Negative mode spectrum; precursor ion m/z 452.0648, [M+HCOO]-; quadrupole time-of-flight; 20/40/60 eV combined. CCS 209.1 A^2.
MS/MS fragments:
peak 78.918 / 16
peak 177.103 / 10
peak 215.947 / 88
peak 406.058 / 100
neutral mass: 407.0645
neutral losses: CH2O2 (formic acid from the adduct) to 406.058
formula: C18H19BrFN3O2
rdbe: 10
groups: amide, urea, benzene ring, aryl fluoride, aryl bromide
smiles: CC(C)NC(=O)Nc1ccc(CNC(=O)c2ccc(F)cc2Br)cc1
